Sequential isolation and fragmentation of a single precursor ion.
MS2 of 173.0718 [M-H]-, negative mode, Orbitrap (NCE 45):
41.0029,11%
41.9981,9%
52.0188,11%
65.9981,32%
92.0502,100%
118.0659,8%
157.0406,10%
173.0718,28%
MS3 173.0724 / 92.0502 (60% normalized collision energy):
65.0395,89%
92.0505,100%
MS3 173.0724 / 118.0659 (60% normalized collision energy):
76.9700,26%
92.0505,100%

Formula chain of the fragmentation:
C10H9N2O-, minus C4H3NO gives C6H6N-
C10H9N2O-, minus C2HNO gives C8H8N-
formula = C10H10N2O
np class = Alkaloids; Anthranilic acid alkaloids; Quinazoline alkaloids
name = edaravone
smiles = CC1=NN(c2ccccc2)C(=O)C1
reported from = Homo sapiens
